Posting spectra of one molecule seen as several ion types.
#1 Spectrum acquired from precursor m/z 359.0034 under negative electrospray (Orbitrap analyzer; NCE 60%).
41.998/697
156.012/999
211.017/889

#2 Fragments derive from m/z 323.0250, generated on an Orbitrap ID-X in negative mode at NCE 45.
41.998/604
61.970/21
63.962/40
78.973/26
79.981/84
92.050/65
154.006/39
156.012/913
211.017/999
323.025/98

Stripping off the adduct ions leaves 324.0340 from 359.0034 as [M+Cl]-, 324.0323 from 323.0250 as [M-H]-.
From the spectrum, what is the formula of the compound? C14H13ClN2O3S
Write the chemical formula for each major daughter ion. from the [M+Cl]- precursor, 41.998 CNO-
What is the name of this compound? 2-chloro-N-(4-sulfamoylbenzyl)benzamide
Q: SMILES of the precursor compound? NS(=O)(=O)c1ccc(CNC(=O)c2ccccc2Cl)cc1
